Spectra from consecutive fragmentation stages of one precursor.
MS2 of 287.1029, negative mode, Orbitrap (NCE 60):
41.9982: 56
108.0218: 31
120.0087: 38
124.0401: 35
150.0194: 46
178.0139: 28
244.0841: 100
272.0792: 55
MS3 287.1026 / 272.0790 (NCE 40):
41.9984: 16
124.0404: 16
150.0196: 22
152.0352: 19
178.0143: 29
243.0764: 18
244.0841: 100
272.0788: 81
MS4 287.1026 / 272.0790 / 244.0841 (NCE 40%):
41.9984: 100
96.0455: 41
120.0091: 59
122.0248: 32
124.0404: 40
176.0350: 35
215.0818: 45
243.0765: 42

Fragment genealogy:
C15H15N2O4-, minus CH3 gives C14H12N2O4-, minus CO gives C13H12N2O3-
{"adduct": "[M-H]-", "formula": "C15H16N2O4", "smiles": "CC=C1CC2C(=O)Nc3cc(O)c(OC)cc3C(=O)N2C1", "name": "Oxotomaymycin", "reported_from": "Streptomyces achromogenes"}
